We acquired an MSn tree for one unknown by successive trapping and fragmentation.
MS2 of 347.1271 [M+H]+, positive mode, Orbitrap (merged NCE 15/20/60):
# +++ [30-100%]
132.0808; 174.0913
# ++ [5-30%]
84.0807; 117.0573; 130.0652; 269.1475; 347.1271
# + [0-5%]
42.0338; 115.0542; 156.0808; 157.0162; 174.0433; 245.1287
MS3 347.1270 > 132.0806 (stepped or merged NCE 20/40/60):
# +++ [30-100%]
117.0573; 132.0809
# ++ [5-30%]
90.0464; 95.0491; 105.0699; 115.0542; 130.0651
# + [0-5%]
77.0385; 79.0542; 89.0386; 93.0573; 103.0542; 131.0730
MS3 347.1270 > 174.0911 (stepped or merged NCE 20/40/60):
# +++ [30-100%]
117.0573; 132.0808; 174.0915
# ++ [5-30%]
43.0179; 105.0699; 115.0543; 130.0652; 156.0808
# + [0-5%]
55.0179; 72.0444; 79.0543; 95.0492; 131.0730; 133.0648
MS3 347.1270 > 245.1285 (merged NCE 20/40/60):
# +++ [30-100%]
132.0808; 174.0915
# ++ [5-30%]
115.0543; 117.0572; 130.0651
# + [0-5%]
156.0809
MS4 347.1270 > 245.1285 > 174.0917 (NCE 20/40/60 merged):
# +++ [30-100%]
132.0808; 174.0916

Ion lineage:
C17H20ClN4O2+ -(C8H10ClN3O2)-> C9H10N+
C17H20ClN4O2+ -(C6H8ClN3O)-> C11H12NO+
C17H20ClN4O2+ -(C3H3ClN2)-> C14H17N2O2+ -(C3H5NO)-> C11H12NO+
formula: C17H19ClN4O2
smiles: CC(=O)N1CCC(NC(=O)CCn2cc(Cl)cn2)c2ccccc21
